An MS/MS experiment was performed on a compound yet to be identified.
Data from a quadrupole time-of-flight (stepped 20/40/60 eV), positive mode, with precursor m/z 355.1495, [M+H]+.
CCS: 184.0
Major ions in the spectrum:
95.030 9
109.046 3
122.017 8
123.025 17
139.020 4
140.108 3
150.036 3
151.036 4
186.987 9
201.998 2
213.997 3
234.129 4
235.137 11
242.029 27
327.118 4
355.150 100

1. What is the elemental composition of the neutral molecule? C17H23FN2O3S
2. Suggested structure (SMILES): O=C(c1ccc(F)c(S(=O)(=O)N2CCC2)c1)N1CCCCCCC1
